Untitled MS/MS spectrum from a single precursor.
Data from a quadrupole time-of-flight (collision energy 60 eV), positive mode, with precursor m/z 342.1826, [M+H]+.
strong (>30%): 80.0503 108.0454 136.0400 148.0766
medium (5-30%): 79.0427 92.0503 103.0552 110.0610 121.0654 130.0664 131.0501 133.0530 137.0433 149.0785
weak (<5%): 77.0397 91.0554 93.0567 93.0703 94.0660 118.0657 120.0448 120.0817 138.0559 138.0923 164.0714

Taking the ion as [M+H]+, the neutral mass is 342.1826 - 1.0073 = 341.1753 Da.
At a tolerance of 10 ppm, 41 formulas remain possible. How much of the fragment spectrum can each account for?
C19H23N3O3 +4.1 ppm, 94%
C13H24N7O2P +7.1 ppm, 97%
C12H20FN9O2 +8.6 ppm, 97%
Rather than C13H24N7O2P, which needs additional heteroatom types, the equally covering C19H23N3O3 is selected (+4.1 ppm, RDBE 10).
Given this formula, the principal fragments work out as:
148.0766 C9H10NO+, loss of C10H14N2O2
136.0400 C7H6NO2+, loss of C12H18N2O
131.0501 C9H7O+, loss of C10H17N3O2
110.0610 C6H8NO+, loss of C13H16N2O2
108.0454 C6H6NO+, loss of C13H18N2O2
92.0503 C6H6N+, loss of C13H18N2O3
80.0503 C5H6N+, loss of C14H18N2O3
Possible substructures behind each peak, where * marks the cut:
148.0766 *C1CCOC1c1cccnc1
136.0400 *Oc1nc(C)ccc1C(*)=O
80.0503 *c1cccnc1
Formula C19H23N3O3 - structure CCOc1nc(C)ccc1C(=O)N(C)C1CCOC1c1cccnc1.
